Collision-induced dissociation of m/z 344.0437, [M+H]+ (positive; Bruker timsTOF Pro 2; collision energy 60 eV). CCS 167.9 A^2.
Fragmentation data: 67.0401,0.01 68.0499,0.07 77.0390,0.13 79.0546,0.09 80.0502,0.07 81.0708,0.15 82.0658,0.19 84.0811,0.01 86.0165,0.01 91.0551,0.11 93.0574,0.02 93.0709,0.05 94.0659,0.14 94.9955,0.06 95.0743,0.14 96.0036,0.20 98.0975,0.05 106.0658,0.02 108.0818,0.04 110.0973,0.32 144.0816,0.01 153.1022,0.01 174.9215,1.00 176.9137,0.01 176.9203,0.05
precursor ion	C13H19BrN3OS+
fragments	174.9215 C5H4BrS+, 110.0973 C7H12N+, 96.0036 C5H4S+
formula	C13H18BrN3OS
smiles	O=C(NCc1ccsc1Br)NC1CC12CCNCC2
name	3-{6-azaspiro[2.5]octan-1-yl}-1-[(2-bromothiophen-3-yl)methyl]urea
